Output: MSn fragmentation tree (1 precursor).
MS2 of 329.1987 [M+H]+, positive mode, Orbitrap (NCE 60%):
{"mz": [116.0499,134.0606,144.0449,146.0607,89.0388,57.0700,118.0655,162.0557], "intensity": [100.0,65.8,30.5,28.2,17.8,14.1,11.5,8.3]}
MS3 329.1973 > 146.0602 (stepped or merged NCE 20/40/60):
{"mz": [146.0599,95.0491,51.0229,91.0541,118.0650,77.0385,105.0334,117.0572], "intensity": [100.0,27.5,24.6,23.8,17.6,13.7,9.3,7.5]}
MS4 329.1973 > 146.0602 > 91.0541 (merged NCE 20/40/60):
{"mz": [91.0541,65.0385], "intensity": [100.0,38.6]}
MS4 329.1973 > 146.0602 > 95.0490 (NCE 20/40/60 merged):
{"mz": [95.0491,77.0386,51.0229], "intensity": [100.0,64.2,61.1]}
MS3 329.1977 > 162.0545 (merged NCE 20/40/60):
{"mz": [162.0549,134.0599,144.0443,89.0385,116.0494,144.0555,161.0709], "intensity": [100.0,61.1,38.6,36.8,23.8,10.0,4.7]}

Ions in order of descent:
C18H25N4O2+ -(C9H17N3O)-> C9H8NO+ -(C2HNO)-> C7H7+
C18H25N4O2+ -(C9H17N3O)-> C9H8NO+ -(C3HN)-> C6H7O+
Anyone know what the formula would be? C18H24N4O2. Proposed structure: CC(C)COC1CCN(C(=O)c2ccccc2-n2ccnn2)CC1.
